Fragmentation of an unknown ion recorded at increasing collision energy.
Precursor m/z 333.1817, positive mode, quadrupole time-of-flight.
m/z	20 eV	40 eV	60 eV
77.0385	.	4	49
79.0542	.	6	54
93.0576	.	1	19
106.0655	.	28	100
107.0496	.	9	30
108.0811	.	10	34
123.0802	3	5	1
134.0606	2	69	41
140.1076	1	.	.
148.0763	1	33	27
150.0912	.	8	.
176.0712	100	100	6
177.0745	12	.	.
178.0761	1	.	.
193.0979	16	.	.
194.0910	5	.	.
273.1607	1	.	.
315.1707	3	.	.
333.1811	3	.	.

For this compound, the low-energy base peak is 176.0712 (C10H10NO2+) and the high-energy base peak is 106.0655 (C7H8N+).
1. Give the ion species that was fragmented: [M+H]+
2. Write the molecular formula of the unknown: C18H24N2O4
3. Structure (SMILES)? C1CCCCC1(CC(=O)O)NC(=O)c1cccc(NC(C)=O)c1C
